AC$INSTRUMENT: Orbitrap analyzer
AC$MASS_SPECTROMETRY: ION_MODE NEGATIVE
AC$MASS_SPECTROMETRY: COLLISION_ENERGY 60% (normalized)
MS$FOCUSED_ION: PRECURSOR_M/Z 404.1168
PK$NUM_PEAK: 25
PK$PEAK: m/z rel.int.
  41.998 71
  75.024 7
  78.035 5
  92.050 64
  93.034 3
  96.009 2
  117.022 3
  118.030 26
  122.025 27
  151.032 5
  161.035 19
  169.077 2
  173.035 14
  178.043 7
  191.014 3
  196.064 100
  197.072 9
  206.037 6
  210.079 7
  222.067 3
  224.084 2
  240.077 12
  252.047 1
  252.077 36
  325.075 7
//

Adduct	[M-H]-
Neutral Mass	405.1244
Precursor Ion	C23H19ClN3O2-
Fragments	252.077 C14H10N3O2-, 92.050 C6H6N-, 41.998 CNO-
Diagnostic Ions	41.998 = cyanate
Formula	C23H20ClN3O2
Rdbe	15
Groups	amide, benzene ring, pyridine, aryl chloride
Smiles	O=C(NCC1(c2ccc(Cl)cc2)CC1)c1ccc(NC(=O)c2ccncc2)cc1
